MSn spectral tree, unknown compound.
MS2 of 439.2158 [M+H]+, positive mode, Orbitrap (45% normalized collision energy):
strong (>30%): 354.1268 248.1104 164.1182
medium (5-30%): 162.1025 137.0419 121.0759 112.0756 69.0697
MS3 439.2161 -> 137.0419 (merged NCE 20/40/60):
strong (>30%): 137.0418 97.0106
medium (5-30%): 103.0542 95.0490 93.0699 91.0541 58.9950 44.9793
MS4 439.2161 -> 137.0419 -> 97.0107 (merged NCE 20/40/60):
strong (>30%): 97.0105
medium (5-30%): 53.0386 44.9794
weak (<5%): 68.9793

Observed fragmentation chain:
C24H31N4O2S+ -(C16H22N4O2)-> C8H9S+ -(C3H4)-> C5H5S+
Elemental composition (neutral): C24H30N4O2S. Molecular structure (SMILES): O=C(c1cc2c(s1)CCC(C(=O)N1CCN(c3ccccn3)CC1)C2)N1CCCCC1. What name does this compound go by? 1-[2-(PIPERIDINE-1-CARBONYL)-4,5,6,7-TETRAHYDRO-1-BENZOTHIOPHENE-5-CARBONYL]-4-(PYRIDIN-2-YL)PIPERAZINE.
